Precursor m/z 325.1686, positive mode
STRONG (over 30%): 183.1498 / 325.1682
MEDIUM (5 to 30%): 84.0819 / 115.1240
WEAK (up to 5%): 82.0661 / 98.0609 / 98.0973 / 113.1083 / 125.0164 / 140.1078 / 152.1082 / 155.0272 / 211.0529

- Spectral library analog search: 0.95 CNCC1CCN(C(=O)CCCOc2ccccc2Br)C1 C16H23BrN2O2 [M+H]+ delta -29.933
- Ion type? [M+H]+
- What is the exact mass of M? 324.1605
- Candidate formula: C17H25ClN2O2
- 2D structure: CNCC1CCN(C(=O)CCCOc2ccc(Cl)c(C)c2)C1
- Instrument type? Bruker timsTOF Pro 2
- Which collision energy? 20/40/60 eV combined
- CCS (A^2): 171.6
